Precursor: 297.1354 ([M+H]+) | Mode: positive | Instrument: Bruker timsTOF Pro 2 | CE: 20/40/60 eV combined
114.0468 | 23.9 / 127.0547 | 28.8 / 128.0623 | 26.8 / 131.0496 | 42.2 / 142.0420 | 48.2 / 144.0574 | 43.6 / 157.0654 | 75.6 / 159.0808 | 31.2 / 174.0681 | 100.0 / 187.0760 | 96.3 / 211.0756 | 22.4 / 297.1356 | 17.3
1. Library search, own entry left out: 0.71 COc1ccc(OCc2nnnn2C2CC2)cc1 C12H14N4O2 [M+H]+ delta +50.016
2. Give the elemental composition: C16H16N4O2
3. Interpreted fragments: 187.0760 C12H11O2+, 159.0808 C11H11O+, 157.0654 C11H9O+, 131.0496 C9H7O+, 127.0547 C10H7+
4. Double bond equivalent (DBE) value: 11
5. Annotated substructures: methoxy, benzene ring
6. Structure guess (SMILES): COc1ccc2ccc(OCc3nnnn3C3CC3)cc2c1
